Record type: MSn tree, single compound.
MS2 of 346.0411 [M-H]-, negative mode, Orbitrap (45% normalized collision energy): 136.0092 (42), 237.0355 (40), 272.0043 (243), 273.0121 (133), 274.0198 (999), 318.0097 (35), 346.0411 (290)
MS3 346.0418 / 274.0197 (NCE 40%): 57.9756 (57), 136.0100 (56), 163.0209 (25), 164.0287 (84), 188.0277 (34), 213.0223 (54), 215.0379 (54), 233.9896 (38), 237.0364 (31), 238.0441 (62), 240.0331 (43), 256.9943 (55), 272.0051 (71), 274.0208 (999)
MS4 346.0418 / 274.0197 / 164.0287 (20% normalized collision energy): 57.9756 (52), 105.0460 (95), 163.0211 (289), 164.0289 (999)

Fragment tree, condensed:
C16H13ClN3O2S-, minus C3H4O2 gives C13H9ClN3S-, minus C6H3Cl gives C7H6N3S-
Question: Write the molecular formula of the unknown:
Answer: C16H14ClN3O2S
Question: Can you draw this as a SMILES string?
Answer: CCOC(=O)c1sc2ncnc(Nc3ccc(Cl)cc3)c2c1C
